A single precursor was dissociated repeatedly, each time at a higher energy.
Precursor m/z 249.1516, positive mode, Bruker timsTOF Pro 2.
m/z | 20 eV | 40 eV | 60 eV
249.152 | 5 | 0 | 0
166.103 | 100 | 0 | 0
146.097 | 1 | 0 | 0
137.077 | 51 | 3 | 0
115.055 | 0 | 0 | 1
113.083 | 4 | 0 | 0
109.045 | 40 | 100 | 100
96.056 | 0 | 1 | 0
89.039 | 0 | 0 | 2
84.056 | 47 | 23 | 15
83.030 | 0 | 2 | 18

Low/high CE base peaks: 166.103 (C10H13FN+) / 109.045 (C7H6F+).
- Ionized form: [M+H]+
- What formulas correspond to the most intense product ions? 166.103 C10H13FN+; 137.077 C9H10F+; 109.045 C7H6F+; 84.056 C3H6N3+
- What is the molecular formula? C13H17FN4
- Resolved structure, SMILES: CC(Cc1ccccc1F)NCc1ncnn1C
- Putative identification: [1-(2-fluorophenyl)propan-2-yl][(1-methyl-1H-1,2,4-triazol-5-yl)methyl]amine
